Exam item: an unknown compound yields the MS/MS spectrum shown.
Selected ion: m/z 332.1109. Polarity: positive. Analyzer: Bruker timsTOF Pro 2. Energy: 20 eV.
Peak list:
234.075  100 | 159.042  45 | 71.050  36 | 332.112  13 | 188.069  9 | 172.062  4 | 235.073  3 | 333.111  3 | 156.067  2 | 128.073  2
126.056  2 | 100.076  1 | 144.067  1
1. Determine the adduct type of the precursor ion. [M+H]+
2. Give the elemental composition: C15H16F3NO4
3. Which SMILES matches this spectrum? O=C(O)CN(Cc1ccc(C(F)(F)F)cc1)C(=O)C1CCCO1
